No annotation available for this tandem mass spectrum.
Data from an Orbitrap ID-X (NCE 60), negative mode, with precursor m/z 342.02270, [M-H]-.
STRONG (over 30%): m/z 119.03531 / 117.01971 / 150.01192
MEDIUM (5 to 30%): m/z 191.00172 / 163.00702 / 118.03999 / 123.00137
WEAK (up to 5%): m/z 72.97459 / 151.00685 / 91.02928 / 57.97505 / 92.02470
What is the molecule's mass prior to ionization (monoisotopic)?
343.0310
Which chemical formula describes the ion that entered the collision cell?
C13H8N7OS2-
Which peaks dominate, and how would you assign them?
163.00702 C6H3N4S-; 150.01192 C6H4N3S-; 119.03531 C5H3N4-; 117.01971 C5HN4-; 72.97459 C2HOS-
What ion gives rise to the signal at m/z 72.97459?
C2HOS-
Neutral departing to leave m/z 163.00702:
C7H5N3OS
Determine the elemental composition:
C13H9N7OS2
DBE:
13
Annotated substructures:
amide, thioether, benzene ring, imidazole, pyrimidine
Annotation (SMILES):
O=C(CSc1ncnc2nc[nH]c12)Nc1cccc2nsnc12
Assigned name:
N-(2,1,3-benzothiadiazol-4-yl)-2-(9H-purin-6-ylsulfanyl)acetamide
